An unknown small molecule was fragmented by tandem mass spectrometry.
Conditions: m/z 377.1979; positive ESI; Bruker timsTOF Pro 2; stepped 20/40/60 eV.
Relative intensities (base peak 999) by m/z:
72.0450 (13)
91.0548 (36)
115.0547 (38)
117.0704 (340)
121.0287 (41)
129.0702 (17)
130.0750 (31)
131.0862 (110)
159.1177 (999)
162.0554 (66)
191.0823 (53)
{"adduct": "[M+H]+", "formula": "C22H24N4O2", "smiles": "CC(NC(=O)CCn1nnc2ccccc2c1=O)c1ccc2c(c1)CCCC2"}
